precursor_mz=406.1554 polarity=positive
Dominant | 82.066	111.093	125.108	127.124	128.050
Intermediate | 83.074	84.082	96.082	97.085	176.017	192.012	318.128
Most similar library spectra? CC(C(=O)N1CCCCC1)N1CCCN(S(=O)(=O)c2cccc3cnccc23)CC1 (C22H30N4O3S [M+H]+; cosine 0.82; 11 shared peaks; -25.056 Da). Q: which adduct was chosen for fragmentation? [M+H]+. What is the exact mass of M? 405.1471. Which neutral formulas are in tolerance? C19H24F4NO2P (+0.1 ppm), C18H23N5O4S (+2.6 ppm), C18H26ClF2N3OS (+6.9 ppm), C17H28ClF4NOS (-8.6 ppm); 137 CHNOPSFCl formulas within 10 ppm. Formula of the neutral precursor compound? C18H23N5O4S. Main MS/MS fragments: 318.128 C16H20N3O2S+; 128.050 C9H6N+; 127.124 C7H15N2+; 125.108 C7H13N2+; 111.093 C6H11N2+; 96.082 C6H10N+; 84.082 C5H10N+; 82.066 C5H8N+. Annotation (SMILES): c1cc2c(S(=O)(=O)N3CCCN(C(C)C(=O)NC(N)=O)CC3)cccc2cn1. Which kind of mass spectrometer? Bruker timsTOF Pro 2. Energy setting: 60 eV. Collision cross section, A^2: 192.9.
